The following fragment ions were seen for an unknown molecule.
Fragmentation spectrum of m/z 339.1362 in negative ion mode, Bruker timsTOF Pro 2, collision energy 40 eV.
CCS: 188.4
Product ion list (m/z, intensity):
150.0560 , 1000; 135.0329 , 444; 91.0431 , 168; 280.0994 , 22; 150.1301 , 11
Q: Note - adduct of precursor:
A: [M-H]-
Q: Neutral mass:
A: 340.1423
Q: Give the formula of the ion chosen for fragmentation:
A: C19H19N2O4-
Q: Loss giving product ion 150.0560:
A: C11H11NO2
Q: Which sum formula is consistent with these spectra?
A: C19H20N2O4
Q: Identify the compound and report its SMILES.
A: COC(=O)c1ccc(NC(=O)CC(NC(C)=O)c2ccccc2)cc1
